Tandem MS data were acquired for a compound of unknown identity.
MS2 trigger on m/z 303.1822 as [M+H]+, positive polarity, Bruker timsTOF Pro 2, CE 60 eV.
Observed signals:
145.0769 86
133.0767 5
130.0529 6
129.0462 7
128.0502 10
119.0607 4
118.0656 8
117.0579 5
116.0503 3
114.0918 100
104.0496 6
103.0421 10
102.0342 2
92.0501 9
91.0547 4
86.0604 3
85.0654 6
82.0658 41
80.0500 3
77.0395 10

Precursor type [M+H]+; M(neutral) = 303.1822 - 1.0073 = 302.1749 Da.
Note: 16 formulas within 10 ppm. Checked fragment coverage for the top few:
C13H23FN4O3 -1.6 ppm, 61%
C16H22N4O2 +2.1 ppm, 98%
C9H19FN10O +7.2 ppm, 69%
The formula C16H22N4O2 best accounts for the observed fragments, at +2.1 ppm and RDBE 8.
Key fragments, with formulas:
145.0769 C9H9N2+, loss of C7H14N2O2
130.0529 C8H6N2+, loss of C8H17N2O2
129.0462 C8H5N2+, loss of C8H18N2O2
128.0502 C9H6N+, loss of C7H17N3O2
114.0918 C6H12NO+, loss of C10H11N3O
92.0501 C6H6N+, loss of C10H17N3O2
85.0654 C5H9O+, loss of C11H14N4O
82.0658 C5H8N+, loss of C11H15N3O2
77.0395 C6H5+, loss of C10H18N4O2; phenyl
Formula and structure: C16H22N4O2; COCC1(C(N)=O)CCCN1Cc1nc2ccccc2n1C
